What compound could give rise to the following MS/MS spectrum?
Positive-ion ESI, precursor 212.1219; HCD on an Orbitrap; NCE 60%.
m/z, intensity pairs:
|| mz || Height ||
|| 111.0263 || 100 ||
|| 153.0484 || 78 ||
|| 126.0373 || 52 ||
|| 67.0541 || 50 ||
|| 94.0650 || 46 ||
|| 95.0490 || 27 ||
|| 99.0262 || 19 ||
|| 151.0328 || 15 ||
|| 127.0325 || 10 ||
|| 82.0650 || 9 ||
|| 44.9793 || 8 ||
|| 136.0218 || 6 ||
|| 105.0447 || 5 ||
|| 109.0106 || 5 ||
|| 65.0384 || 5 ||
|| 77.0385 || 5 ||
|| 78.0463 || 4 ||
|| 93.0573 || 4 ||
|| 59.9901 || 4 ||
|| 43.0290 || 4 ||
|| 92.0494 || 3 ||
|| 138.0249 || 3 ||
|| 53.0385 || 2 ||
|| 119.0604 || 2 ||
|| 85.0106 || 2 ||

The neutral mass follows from [M+H]+ as 212.1219 - 1.0073 = 211.1146 Da.
Accurate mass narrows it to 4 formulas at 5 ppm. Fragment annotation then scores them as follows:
C10H17N3S +1.4 ppm, 94%
C9H19ClFNO +3.3 ppm, 2%
C7H18FN3OS -4.0 ppm, 4%
Assigned: C10H17N3S; ppm error +1.4; rings + double bonds 4.
Fragment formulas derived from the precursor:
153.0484 C7H9N2S+, loss of C3H9N
151.0328 C7H7N2S+, loss of C3H11N
136.0218 C7H6NS+, loss of C3H12N2
127.0325 C5H7N2S+, loss of C5H11N
126.0373 C6H8NS+, loss of C4H10N2
109.0106 C6H5S+, loss of C4H13N3
82.0650 C5H8N+, loss of C5H10N2S
67.0541 C5H7+, loss of C5H11N3S
65.0384 C5H5+, loss of C5H13N3S
Cleaved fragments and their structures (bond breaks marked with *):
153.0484 *C1CCc2nc(N)sc2C1
151.0328 *C1CCc2nc(N)sc2C1
136.0218 *c1nc2c(s1)CC(*)CC2
The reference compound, CCCNC1CCc2nc(N)sc2C1, has the formula C10H17N3S.
Likely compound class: Amines
